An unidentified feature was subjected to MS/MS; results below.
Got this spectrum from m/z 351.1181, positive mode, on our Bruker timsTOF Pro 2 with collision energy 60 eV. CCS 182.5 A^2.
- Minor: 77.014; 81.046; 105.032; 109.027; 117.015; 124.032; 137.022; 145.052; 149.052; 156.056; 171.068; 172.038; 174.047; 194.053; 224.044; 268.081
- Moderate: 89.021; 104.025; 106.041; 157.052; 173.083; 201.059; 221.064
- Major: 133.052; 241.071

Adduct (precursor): [M+H]+. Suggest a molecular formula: C15H13F3N6O. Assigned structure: C1CN(c2ccnc(C#N)n2)CC1(c1nc(C2CC2)no1)C(F)(F)F.
